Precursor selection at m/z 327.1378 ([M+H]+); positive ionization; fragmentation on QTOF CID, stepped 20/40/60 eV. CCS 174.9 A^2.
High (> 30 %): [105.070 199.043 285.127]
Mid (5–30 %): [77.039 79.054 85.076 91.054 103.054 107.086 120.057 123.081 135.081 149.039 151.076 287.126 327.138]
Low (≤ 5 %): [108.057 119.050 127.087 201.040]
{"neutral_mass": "326.1300", "neutral_losses": "C2H2O (ketene) to 285.127", "formula": "C15H22N2O4S", "smiles": "COc1cc(C)c(C)cc1S(=O)(=O)N1CCN(C(C)=O)CC1"}
